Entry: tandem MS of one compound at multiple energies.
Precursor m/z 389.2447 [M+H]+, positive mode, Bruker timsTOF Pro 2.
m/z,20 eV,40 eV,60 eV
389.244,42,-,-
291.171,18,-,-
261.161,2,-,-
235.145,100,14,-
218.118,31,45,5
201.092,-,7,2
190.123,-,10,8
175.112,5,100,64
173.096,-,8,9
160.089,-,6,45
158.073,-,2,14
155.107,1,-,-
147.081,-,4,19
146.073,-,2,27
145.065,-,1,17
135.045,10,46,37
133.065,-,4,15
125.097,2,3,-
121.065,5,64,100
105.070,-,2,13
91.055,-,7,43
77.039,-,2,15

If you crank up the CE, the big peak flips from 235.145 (C13H19N2O2+) to 121.065 (C8H9O+).
1. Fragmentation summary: 291.171 C16H23N2O3+; 235.145 C13H19N2O2+; 218.118 C13H16NO2+; 175.112 C12H15O+; 160.089 C11H12O+; 158.073 C11H10O+; 147.081 C10H11O+; 146.073 C10H10O+
2. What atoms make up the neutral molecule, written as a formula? C22H32N2O4
3. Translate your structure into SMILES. COc1cccc(C2CC(C)CN2C(=O)NC2CCOC3(CCOCC3)C2)c1
